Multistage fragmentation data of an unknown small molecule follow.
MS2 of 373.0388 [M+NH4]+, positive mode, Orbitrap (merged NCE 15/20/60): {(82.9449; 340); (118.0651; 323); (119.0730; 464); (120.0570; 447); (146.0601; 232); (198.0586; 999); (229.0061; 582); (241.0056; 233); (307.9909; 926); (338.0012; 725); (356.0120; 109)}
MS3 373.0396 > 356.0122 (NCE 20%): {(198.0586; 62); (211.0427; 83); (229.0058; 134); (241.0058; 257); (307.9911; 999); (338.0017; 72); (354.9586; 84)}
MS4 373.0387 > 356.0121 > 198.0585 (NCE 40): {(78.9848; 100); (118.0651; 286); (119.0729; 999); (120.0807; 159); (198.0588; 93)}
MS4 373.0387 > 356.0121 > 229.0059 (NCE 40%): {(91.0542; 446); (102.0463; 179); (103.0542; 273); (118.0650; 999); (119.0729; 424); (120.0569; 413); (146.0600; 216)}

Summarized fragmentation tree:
C12H19Cl2N2O5S+ -(H3N)-> C12H16Cl2NO5S+ -(C3H4Cl2O3)-> C9H12NO2S+
C12H19Cl2N2O5S+ -(H3N)-> C12H16Cl2NO5S+ -(C2H7O4S)-> C10H9Cl2NO+
Elemental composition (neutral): C12H15Cl2NO5S
Chemical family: Benzenesulfonyl compounds
What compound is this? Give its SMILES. CS(=O)(=O)c1ccc(C(O)C(CO)NC(=O)C(Cl)Cl)cc1
What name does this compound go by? thiamphenicol
